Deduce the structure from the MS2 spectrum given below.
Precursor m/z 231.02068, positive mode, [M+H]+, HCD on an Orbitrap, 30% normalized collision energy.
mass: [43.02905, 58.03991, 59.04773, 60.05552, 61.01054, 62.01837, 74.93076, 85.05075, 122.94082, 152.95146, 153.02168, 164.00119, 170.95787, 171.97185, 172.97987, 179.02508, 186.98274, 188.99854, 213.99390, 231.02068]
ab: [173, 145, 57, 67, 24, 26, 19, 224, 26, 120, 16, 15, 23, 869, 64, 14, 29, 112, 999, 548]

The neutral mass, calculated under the [M+H]+ assumption, is 231.02068 - 1.0073 = 230.0134 Da.
12 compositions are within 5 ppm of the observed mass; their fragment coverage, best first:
C8H8Cl2N4 +3.5 ppm, 92%
C5H9Cl2FN4O -1.5 ppm, 53%
C5H11ClN2O4S +2.6 ppm, 47%
C9H5F3N2S +3.7 ppm, 45%
C6H6F4N2OS -1.3 ppm, 38%
Fragments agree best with C8H8Cl2N4, which has 6 rings plus double bonds and a +3.5 ppm error.
Fragment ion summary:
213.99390 C8H6Cl2N3+, loss of ammonia (H3N)
172.97987 C7H5Cl2N+, loss of CH4N3
171.97185 C7H4Cl2N+, loss of CH5N3
85.05075 C2H5N4+, loss of C6H4Cl2
60.05552 CH6N3+, loss of C7H3Cl2N
58.03991 CH4N3+, loss of C7H5Cl2N
43.02905 CH3N2+, loss of C7H6Cl2N2
This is guanabenz (C8H8Cl2N4): NC(N)=NN=Cc1c(Cl)cccc1Cl
Class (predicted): Benzenoids > Benzene and substituted derivatives > Halobenzenes
